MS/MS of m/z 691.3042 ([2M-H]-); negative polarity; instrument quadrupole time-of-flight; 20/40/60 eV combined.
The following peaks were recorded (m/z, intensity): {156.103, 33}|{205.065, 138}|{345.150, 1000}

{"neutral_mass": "346.1562", "precursor_ion": "C30H51N4O10S2-", "formula": "C15H26N2O5S", "smiles": "CS(=O)(=O)N1CCC(C(=O)NC2(CC(=O)O)CCCCC2)CC1"}
